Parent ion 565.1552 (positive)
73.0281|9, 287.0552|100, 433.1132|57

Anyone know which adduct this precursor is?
[M+H]+
Neutral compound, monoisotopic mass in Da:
564.1479
Formulas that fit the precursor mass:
C26H28O14 (0.0 ppm), C14H27F6N8O5PS (+2.2 ppm), C23H26ClF5N6OS (-3.2 ppm), C39H20F4 (-3.9 ppm), C23H27Cl2FN10S (-4.0 ppm); 385 CHNOPSFCl formulas within 5 ppm
Identify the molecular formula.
C26H28O14
Exercise: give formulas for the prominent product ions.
433.1132 C21H21O10+, 287.0552 C15H11O6+, 73.0281 C3H5O2+
Natural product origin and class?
Shikimates and Phenylpropanoids > Flavonoids
Inferred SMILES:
c1(O)cc(OC2OC(C)C(O)C(O)C2O)cc2oc(-c3ccc(O)cc3)c(OC3OCC(O)C(O)C3O)c(=O)c12
Name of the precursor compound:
Kaenpferol 3-xyloside 7-rhamnoside
Usual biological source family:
Fabaceae
MS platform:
Orbitrap ID-X
CE:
merged NCE 15/20/60
